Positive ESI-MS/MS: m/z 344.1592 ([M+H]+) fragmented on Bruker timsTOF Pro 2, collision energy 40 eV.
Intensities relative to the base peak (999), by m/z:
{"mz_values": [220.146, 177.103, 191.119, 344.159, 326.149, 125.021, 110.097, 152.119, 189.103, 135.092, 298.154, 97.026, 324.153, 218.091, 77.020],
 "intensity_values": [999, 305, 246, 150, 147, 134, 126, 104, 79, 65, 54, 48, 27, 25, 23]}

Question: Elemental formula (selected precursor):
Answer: C16H21F3N3O2+
Question: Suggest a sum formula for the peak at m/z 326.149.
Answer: C16H19F3N3O+
Question: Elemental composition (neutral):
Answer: C16H20F3N3O2
Question: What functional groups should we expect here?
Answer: amide; pyrrolidine; trifluoromethyl
Question: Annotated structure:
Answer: C(=O)(CCC(F)(F)F)N1CC2CCCC2(c2nnc(C3CC3)o2)C1
